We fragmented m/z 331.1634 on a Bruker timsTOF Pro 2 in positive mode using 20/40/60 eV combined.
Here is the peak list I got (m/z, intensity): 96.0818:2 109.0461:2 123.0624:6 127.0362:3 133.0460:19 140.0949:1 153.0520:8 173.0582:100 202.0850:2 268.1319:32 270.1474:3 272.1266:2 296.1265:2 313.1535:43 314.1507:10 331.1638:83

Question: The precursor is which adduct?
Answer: [M+H]+
Question: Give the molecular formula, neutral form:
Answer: C16H21F3N2O2
Question: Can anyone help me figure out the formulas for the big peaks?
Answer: 313.1535 C16H20F3N2O+; 268.1319 C15H17F3N+; 173.0582 C9H8F3+
Question: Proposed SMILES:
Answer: Cc1cc(CN2CCCC(O)(CC(N)=O)C2)ccc1C(F)(F)F
